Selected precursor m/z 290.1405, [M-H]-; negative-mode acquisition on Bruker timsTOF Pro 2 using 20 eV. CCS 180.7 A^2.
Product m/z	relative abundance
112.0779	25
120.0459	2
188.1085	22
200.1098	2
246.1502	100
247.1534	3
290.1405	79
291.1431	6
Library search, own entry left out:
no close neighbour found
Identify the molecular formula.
C16H21NO4
Report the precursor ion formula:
C16H20NO4-
Label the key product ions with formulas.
246.1502 C15H20NO2-, 188.1085 C12H14NO-, 112.0779 C6H10NO-
Identify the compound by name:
4-[3-(ethoxymethyl)piperidine-1-carbonyl]benzoic acid
Inferred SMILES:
CCOCC1CCCN(C(=O)c2ccc(C(=O)O)cc2)C1
